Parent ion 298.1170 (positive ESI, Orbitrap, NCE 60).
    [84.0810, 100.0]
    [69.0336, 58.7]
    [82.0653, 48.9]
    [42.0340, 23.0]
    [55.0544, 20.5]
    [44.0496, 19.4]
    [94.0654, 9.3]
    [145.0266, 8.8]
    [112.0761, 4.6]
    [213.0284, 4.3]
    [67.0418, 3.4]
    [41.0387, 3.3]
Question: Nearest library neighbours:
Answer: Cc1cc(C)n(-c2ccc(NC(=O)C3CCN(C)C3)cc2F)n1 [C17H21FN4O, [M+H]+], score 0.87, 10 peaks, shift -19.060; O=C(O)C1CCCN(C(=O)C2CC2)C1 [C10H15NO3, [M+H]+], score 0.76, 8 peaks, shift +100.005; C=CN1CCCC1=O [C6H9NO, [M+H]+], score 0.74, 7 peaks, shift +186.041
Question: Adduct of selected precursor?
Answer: [M+H]+
Question: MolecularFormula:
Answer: C14H14F3N3O
Question: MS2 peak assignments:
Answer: 84.0810 C5H10N+; 82.0653 C5H8N+; 42.0340 C2H4N+
Question: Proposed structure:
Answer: CN1CCC(c2nc(-c3cccc(C(F)(F)F)c3)no2)C1
